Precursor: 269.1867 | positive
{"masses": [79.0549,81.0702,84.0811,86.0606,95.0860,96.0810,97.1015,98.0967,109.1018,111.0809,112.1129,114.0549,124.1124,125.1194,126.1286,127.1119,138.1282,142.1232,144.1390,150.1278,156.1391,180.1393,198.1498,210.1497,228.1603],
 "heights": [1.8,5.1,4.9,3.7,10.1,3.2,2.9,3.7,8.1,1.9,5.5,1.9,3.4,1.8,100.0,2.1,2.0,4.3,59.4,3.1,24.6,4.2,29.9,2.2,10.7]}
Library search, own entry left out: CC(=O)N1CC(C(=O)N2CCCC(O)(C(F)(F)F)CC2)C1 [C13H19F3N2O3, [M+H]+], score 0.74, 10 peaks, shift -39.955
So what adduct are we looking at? [M+H]+
Monoisotopic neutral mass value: 268.1787
What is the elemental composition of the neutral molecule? C14H24N2O3
SMILES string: CCCC1(CO)CCN(C(=O)C2CN(C(C)=O)C2)C1
MS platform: Bruker timsTOF Pro 2
Energy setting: 40 eV
Collision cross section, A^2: 170.6
